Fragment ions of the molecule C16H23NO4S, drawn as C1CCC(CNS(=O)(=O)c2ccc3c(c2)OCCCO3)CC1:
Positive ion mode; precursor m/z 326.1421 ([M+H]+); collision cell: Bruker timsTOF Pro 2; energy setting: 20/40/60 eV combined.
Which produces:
77.039 <7> | 79.018 <2> | 91.055 <6> | 93.034 <3> | 93.071 <3>
97.102 <4> | 107.014 <45> | 112.113 <3> | 121.030 <6> | 149.061 <53>
165.056 <9> | 177.067 <10> | 213.023 <100> | 230.049 <34> | 326.144 <13>
